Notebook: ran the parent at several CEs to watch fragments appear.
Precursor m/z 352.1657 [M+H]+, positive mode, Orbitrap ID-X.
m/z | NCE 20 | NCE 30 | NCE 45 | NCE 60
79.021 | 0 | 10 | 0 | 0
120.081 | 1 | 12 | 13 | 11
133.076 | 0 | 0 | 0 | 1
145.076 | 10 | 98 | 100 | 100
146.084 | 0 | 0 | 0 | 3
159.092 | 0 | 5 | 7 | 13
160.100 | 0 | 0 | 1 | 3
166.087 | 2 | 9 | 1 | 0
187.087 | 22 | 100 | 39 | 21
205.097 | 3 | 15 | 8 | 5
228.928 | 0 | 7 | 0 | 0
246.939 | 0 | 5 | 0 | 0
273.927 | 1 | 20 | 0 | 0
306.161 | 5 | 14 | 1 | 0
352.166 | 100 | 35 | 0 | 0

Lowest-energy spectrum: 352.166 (C20H22N3O3+) on top. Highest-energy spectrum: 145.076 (C9H9N2+) on top.
FRAGMENTS	306.161 C19H20N3O+; 187.087 C11H11N2O+; 159.092 C10H11N2+; 145.076 C9H9N2+; 120.081 C8H10N+
FORMULA	C20H21N3O3
SMILES	Cn1cnc2cc(CCC(=O)NC(Cc3ccccc3)C(=O)O)ccc21
